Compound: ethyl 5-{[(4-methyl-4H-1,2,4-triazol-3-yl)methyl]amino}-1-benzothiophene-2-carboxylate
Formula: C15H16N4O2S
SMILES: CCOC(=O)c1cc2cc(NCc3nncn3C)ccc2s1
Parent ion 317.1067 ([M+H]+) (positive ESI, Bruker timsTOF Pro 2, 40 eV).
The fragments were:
#	m/z (Th)	Rel. Int.	annotation
1	234.0585	17	C12H12NO2S+
2	208.0254	5
3	206.0277	74	C10H8NO2S+
4	193.0183	2
5	160.0219	2	C9H6NS+
6	134.0195	6	C8H6S+
7	118.0657	2
8	84.0558	100	C3H6N3+
